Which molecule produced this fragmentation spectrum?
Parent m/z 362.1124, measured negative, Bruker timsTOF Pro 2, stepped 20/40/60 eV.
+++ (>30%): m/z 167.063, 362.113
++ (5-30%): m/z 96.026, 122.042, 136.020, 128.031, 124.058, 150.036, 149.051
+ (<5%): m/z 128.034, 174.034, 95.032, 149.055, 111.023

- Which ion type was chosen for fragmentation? [M-H]-
- Mass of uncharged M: 363.1195
- Precursor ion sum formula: C18H15F3N3O2-
- MS2 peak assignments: 167.063 C8H8FN2O-; 150.036 C8H5FNO-; 149.051 C8H6FN2-; 136.020 C7H3FNO-; 128.031 C6H4F2N-; 96.026 C5H3FN-
- Identify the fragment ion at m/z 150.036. C8H5FNO-
- Going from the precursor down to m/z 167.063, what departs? C10H7F2NO
- Molecular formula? C18H16F3N3O2
- rdbe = 11
- Groups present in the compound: amide; lactam; benzene ring; pyridine; aryl fluoride
- Give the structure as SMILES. O=C(CCc1cncc(F)c1)NC1CC(=O)N(c2c(F)cccc2F)C1
- So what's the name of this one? N-[1-(2,6-difluorophenyl)-5-oxopyrrolidin-3-yl]-3-(5-fluoropyridin-3-yl)propanamide
